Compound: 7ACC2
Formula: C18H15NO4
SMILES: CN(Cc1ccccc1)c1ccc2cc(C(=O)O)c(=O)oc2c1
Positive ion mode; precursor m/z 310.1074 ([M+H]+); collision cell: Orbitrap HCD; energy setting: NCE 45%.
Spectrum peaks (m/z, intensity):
{91.0542 ... 100, 292.0974 ... 7, 310.1078 ... 3, 218.0451 ... 3}
